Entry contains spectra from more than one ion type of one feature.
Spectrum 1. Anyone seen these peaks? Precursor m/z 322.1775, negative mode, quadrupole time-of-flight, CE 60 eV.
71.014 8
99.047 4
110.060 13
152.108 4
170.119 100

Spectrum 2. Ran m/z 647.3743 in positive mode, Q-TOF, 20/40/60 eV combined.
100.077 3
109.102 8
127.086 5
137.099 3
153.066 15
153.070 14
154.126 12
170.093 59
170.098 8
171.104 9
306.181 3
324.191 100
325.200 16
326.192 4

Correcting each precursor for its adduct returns 323.1848 from 322.1775 as [M-H]-; 323.1835 from 647.3743 as [2M+H]+.
FORMULA	C16H25N3O4
FRAGMENTS	from the [2M+H]+ precursor, 170.093 C7H12N3O2+, 154.126 C9H16NO+, 153.066 C7H9N2O2+, 109.102 C8H13+
SMILES	CC(C)c1cc(NC(=O)NC(C)C2CC(C(=O)O)C2(C)C)no1
